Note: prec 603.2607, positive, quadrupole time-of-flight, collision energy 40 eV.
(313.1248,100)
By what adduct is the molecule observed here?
[2M+Na]+
Provide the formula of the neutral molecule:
C12H17F3N4O
Which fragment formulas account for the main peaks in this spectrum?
313.1248 C12H17F3N4NaO+
